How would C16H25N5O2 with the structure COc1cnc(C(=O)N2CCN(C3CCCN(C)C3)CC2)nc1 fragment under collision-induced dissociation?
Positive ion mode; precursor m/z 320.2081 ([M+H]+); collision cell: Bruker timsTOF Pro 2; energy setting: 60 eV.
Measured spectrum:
High, over 30%: m/z 98.097
Mid, 5 to 30%: m/z 70.065 / 96.081
Low, up to 5%: m/z 83.073
